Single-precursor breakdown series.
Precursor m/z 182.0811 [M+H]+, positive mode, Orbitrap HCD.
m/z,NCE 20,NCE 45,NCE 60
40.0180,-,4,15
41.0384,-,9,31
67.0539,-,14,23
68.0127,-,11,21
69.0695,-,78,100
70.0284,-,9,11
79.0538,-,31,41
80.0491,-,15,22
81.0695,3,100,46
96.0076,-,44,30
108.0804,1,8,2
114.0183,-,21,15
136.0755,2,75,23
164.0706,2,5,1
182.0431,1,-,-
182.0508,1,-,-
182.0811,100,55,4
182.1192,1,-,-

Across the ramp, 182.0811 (C9H12NO3+) is the base peak at the low end and 69.0695 (C5H9+) at the high end.
Fragments	136.0755 C8H10NO+; 114.0183 C4H4NO3+; 96.0076 C4H2NO2+; 80.0491 C5H6N+; 70.0284 C3H4NO+; 69.0695 C5H9+; 68.0127 C3H2NO+; 67.0539 C5H7+
Formula	C9H11NO3
Smiles	O=C(O)c1coc(C2CCCC2)n1
